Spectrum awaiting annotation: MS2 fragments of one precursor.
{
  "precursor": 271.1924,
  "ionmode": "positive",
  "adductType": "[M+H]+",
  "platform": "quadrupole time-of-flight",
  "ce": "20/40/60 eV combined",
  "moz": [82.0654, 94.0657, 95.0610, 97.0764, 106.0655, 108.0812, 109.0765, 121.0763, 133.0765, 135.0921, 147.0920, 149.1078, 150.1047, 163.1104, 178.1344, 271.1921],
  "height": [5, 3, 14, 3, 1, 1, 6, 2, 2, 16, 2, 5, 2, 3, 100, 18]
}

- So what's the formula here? C16H22N4
- Translate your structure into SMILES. Cc1cc(C2CCCN(CCc3ccccn3)C2)n[nH]1
- Known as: 2-{2-[3-(5-methyl-1H-pyrazol-3-yl)piperidin-1-yl]ethyl}pyridine
